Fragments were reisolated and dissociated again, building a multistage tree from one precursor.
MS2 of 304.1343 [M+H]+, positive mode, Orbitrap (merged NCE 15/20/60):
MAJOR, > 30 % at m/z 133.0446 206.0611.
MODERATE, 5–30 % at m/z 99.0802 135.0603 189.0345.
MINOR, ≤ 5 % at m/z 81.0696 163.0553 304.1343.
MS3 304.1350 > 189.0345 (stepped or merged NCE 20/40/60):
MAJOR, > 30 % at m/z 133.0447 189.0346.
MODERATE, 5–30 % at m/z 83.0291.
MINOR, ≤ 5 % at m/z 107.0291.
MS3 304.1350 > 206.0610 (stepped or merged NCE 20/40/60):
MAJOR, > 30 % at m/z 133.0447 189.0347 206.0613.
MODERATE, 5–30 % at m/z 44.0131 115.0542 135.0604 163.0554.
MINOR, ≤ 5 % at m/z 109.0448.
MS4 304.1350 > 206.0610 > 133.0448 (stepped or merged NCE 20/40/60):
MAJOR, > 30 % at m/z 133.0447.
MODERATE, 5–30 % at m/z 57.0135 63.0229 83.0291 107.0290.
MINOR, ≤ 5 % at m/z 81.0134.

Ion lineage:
C17H19FNO3+ -(C6H13NO)-> C11H6FO2+
C17H19FNO3+ -(C6H10O)-> C11H9FNO2+ -(C2H3NO2)-> C9H6F+
1. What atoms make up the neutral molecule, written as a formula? C17H18FNO3
2. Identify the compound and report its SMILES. CC1(NC(=O)c2ccc(-c3ccc(F)cc3)o2)CCOCC1
